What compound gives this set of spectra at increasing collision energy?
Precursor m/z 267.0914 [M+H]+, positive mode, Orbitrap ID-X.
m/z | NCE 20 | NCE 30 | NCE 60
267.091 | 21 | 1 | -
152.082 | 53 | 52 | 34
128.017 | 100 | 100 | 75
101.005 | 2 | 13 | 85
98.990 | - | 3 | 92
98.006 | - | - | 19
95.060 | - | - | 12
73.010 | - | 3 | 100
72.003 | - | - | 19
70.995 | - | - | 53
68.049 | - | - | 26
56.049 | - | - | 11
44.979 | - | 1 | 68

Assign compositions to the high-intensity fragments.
152.082 C7H10N3O+, 128.017 C5H6NOS+, 98.990 C4H3OS+, 98.006 C4H4NS+, 95.060 C5H7N2+
Which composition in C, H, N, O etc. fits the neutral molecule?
C11H14N4O2S
SMILES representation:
c1(CO)ccnc(N(C)Cc2csnc2OC)n1
